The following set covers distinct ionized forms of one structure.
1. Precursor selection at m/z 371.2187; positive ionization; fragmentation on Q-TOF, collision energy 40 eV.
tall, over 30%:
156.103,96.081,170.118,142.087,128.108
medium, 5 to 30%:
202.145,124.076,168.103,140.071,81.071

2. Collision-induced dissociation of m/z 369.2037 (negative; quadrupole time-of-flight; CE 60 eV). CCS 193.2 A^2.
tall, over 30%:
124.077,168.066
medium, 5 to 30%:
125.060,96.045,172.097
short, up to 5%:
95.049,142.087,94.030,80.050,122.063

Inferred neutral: 370.2114 from 371.2187 as [M+H]+, 370.2110 from 369.2037 as [M-H]-
1. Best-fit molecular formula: C18H30N2O6
2. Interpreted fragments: from the [M-H]- precursor, 172.097 C8H14NO3-; 168.066 C8H10NO3-; 125.060 C7H9O2-; 124.077 C7H10NO-; 96.045 C5H6NO-
3. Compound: 4-{[4-(ethoxycarbonyl)-4-(methoxymethyl)piperidine-1-carbonyl]amino}cyclohexane-1-carboxylic acid
4. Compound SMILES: CCOC(=O)C1(COC)CCN(C(=O)NC2CCC(C(=O)O)CC2)CC1
